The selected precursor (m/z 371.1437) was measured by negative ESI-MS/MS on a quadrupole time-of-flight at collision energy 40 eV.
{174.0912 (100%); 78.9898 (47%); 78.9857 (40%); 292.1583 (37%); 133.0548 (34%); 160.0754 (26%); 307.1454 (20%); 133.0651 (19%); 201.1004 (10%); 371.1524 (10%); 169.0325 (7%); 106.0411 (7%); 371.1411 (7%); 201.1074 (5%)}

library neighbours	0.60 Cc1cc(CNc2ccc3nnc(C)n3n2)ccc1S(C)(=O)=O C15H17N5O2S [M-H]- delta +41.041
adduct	[M-H]-
candidate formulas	C20H24N2O3S (+0.6 ppm), C20H21F5O (-0.8 ppm), C10H20ClF3N10 (-0.9 ppm), C17H28N2O3S2 (-8.5 ppm); 94 CHNOPSFCl formulas within 10 ppm
formula	C20H24N2O3S
precursor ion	C20H23N2O3S-
fragments	292.1583 C19H20N2O-, 201.1004 C12H13N2O-, 174.0912 C11H12NO-, 160.0754 C10H10NO-, 78.9857 CH3O2S-
rdbe	10
smiles	CS(=O)(=O)Cc1ccc(C(=O)NC2CCN(Cc3ccccc3)C2)cc1
